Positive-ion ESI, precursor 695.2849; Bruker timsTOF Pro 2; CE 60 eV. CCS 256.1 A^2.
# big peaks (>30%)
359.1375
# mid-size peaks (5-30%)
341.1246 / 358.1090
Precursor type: [2M+Na]+. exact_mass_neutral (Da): 336.1474. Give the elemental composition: C20H20N2O3. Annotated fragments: 359.1375 C20H20N2NaO3+.
